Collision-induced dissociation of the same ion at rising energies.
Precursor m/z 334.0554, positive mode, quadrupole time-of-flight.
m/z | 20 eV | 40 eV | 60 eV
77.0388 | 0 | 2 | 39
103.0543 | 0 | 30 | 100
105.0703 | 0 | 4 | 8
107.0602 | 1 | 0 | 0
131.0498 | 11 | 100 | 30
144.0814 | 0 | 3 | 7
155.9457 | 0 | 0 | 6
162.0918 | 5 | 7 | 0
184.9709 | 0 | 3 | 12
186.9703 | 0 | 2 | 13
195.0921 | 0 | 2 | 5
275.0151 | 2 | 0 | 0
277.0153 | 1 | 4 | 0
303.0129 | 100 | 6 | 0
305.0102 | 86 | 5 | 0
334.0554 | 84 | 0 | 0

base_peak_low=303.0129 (C14H12BrN2O+); base_peak_high=103.0543 (C8H7+)
ADDUCT	[M+H]+
FORMULA	C15H16BrN3O
SMILES	CNC(=O)c1cccc(CCNc2ccc(Br)cn2)c1
